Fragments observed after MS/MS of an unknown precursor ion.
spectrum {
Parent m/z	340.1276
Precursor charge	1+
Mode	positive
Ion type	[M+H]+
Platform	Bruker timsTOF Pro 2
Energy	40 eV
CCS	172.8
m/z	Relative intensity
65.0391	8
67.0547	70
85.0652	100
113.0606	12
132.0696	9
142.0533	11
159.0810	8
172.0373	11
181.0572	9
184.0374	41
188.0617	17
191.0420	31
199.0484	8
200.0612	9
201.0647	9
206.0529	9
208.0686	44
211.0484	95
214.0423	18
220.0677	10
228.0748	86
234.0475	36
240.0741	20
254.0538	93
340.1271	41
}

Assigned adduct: [M+H]+. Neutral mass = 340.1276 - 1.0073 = 339.1203 Da.
Q: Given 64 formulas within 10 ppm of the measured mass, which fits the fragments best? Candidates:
C17H20F2NO2P +1.0 ppm, 100%
C16H16F3N3O2 +2.5 ppm, 100%
C10H18FN5O7 +3.8 ppm, 97%
Coverage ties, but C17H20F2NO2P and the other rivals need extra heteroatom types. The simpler C16H16F3N3O2 is right (+2.5 ppm; RDBE 9).
Going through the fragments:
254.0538 C11H7F3N3O+, loss of C5H10O
228.0748 C10H9F3N3+, loss of C6H8O2
211.0484 C10H6F3N2+, loss of C6H11NO2
85.0652 C5H9O+, loss of C11H8F3N3O
67.0547 C5H7+, loss of C11H10F3N3O2
Correct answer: C1(C(=O)Nc2cnn(-c3ccccc3)c2C(F)(F)F)CCCOC1 with formula C16H16F3N3O2
